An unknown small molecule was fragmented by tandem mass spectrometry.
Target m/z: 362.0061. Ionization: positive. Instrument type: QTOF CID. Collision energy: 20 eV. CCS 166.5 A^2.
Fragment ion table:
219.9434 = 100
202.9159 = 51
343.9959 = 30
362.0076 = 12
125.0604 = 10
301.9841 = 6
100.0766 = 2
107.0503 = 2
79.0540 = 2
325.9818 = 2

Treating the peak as [M+H]+ leaves a neutral of 362.0061 - 1.0073 = 360.9988 Da.
The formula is C13H16BrNO4S (+1.3 ppm, RDBE 6).
The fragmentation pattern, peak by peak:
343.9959 C13H15BrNO3S+, loss of water (H2O)
301.9841 C11H13BrNO2S+, loss of acetic acid (C2H4O2)
219.9434 C6H7BrNOS+, loss of C7H10O3
202.9159 C6H4BrOS+, loss of C7H13NO3
125.0604 C7H9O2+, loss of C6H8BrNO2S
Fragment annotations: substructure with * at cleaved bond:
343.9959 *C(=O)CC1(NC(=O)c2scc(C)c2Br)CCOCC1
301.9841 *C1(NC(=O)c2scc(C)c2Br)CCOCC1
219.9434 *NC(=O)c1scc(C)c1Br
202.9159 *C(=O)c1scc(C)c1Br
Structure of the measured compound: 2-[4-(3-bromo-4-methylthiophene-2-amido)oxan-4-yl]acetic acid, C13H16BrNO4S, Cc1csc(C(=O)NC2(CC(=O)O)CCOCC2)c1Br.
